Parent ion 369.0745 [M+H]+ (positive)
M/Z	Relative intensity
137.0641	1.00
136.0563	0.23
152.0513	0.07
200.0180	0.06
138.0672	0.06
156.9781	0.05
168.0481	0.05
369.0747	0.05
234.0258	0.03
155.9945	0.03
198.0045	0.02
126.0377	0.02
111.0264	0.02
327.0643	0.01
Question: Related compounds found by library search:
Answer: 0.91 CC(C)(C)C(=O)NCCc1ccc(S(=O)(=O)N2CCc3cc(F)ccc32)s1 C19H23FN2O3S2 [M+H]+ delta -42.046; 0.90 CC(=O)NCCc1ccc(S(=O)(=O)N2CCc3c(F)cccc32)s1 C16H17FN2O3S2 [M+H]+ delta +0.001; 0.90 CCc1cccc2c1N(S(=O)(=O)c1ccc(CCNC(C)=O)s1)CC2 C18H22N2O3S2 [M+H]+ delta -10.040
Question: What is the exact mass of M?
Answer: 368.0665
Question: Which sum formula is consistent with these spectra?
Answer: C16H17FN2O3S2
Question: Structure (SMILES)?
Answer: CC(=O)NCCc1ccc(S(=O)(=O)N2CCc3cc(F)ccc32)s1
Question: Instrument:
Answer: Bruker timsTOF Pro 2
Question: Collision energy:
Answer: 20 eV
Question: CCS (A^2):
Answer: 185.6
